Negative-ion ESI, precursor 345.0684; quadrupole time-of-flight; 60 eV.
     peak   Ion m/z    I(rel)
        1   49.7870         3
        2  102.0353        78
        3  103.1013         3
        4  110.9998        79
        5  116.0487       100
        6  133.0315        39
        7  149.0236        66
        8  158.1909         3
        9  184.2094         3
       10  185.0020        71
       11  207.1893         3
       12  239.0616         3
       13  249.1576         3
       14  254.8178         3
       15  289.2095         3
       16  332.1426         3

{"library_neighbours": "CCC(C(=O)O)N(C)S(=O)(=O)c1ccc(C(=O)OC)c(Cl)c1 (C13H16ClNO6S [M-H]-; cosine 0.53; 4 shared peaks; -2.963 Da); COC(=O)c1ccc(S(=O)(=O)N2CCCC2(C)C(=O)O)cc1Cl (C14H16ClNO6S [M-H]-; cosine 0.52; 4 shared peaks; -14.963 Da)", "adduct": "[M-H]-", "candidate_formulas": "C14H19ClN2O4S (+0.8 ppm), C7H14Cl2F2N10 (+2.5 ppm), C17H21Cl2FS (+9.2 ppm); 114 CHNOPSFCl formulas within 10 ppm", "formula": "C14H19ClN2O4S", "smiles": "c1cc(C(=O)OC)c(Cl)cc1S(=O)(=O)NCC1CCCNC1"}
